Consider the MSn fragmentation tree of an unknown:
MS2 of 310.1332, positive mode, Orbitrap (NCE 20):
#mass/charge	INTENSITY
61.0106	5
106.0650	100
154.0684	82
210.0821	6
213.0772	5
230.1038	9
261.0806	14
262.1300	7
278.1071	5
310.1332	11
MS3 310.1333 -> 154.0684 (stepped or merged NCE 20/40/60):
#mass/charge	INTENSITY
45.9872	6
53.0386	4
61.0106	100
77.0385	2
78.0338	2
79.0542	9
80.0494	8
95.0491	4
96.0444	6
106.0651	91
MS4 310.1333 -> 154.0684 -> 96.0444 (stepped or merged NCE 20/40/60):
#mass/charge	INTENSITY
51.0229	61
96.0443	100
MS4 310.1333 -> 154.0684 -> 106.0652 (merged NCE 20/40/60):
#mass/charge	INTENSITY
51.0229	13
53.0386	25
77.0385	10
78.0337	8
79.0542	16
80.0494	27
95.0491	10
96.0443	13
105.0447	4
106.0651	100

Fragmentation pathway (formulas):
C13H20N5O2S+ -(C5H8N4O2)-> C8H12NS+ -(CH4S)-> C7H8N+
- Precursor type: [M+H]+
- Neutral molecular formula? C13H19N5O2S
- Structure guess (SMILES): COCc1nc(NC(=O)C(CCSC)n2cccc2)n[nH]1
